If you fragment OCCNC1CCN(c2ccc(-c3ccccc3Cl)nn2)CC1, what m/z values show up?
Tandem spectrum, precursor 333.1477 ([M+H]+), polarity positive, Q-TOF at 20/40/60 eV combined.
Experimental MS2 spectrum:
m=111.000 i=10; m=155.062 i=3; m=156.069 i=3; m=182.071 i=3; m=183.080 i=2;
m=189.022 i=25; m=191.038 i=6; m=218.048 i=99; m=230.048 i=3; m=244.064 i=18;
m=272.095 i=59; m=333.148 i=100
Collision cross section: 252.4
